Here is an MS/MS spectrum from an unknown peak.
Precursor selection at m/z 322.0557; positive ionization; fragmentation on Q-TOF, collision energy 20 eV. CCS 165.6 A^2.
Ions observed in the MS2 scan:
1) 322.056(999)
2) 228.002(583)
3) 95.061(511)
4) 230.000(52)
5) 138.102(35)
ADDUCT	[M+H]+
FORMULA	C14H16BrN3O
SMILES	Cc1c[nH]nc1CN1CCOc2ccc(Br)cc2C1
